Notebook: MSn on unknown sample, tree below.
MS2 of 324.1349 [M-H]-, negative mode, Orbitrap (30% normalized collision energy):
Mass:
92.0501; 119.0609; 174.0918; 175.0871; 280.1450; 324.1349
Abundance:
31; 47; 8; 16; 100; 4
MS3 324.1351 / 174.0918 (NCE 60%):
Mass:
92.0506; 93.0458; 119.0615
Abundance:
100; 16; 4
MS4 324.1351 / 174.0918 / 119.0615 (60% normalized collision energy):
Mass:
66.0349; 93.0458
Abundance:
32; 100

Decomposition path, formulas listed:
C18H18N3O3-, minus C7H6N2O2 gives C11H12NO-
Formula	C18H19N3O3
Smiles	O=C(O)c1cccc(N2CCCC(C(=O)Nc3ccccc3)C2)n1
